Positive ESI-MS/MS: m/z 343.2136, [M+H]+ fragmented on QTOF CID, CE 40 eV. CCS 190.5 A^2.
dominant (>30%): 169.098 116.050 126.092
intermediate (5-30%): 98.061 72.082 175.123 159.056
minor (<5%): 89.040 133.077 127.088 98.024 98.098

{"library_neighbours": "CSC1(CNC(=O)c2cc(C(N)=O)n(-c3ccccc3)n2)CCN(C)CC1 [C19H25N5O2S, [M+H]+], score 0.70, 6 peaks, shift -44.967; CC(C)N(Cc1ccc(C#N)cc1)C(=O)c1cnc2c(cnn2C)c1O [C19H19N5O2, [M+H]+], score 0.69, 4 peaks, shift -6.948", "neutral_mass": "342.2056", "candidate_formulas": "C19H26N4O2 (+2.2 ppm), C17H31N2O3P (-2.6 ppm), C11H31ClN8S (-5.2 ppm); 33 CHNOPSFCl formulas within 10 ppm", "formula": "C19H26N4O2", "smiles": "C(CC(=O)N1CCCC1)NC(=O)N(Cc1ccc(C#N)cc1)C(C)C"}
